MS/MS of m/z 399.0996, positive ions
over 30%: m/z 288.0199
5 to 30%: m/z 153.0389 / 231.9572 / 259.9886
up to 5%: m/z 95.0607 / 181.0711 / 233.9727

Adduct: [M+H]+
Formula: C17H21BrF2N4
Fragments: 288.0199 C12H13BrF2N+; 259.9886 C10H9BrF2N+; 233.9727 C8H7BrF2N+; 231.9572 C8H5BrF2N+; 95.0607 C5H7N2+
Smiles: c1cc(CNCc2c(Br)cc(F)c(F)c2N2CCCCC2)n(C)n1
Instrument: Bruker timsTOF Pro 2
Collision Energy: 40 eV
Ccs: 176.5
